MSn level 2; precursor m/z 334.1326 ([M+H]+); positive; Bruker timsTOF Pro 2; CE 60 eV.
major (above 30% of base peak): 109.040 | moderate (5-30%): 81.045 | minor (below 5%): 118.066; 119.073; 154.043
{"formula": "C17H20ClN3O2", "smiles": "Cc1[nH]cnc1C(=O)N1CC(c2cccc(Cl)c2)OCC1(C)C"}
